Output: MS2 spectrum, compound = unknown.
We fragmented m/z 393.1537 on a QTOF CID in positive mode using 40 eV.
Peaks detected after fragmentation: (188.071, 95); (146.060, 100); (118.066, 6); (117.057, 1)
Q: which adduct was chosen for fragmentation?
[M+H]+
Dominant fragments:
188.071 C11H10NO2+; 146.060 C9H8NO+; 118.066 C8H8N+
Give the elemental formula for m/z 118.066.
C8H8N+
Predicted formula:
C19H19F3N4O2
rdbe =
11
Q: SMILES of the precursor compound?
CC(=O)N1CCc2cc(C(=O)N3CCC(C(F)(F)F)n4nc(C)cc43)ccc21
